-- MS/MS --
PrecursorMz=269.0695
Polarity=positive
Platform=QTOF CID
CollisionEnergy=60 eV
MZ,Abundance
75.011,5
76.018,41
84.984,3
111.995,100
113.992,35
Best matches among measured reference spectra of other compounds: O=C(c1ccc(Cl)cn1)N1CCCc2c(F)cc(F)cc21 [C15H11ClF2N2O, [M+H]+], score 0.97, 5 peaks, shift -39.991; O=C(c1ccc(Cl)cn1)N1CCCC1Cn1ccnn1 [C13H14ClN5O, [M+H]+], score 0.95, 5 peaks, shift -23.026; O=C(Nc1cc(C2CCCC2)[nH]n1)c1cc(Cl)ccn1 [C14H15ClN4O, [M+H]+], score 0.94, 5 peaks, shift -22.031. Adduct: [M+H]+. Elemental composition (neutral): C12H13ClN2O3. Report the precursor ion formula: C12H14ClN2O3+. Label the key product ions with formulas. 111.995 C5H3ClN+; 76.018 C5H2N+; 75.011 C5HN+. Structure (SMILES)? O=C(O)C1CCCN(C(=O)c2ccc(Cl)cn2)C1.
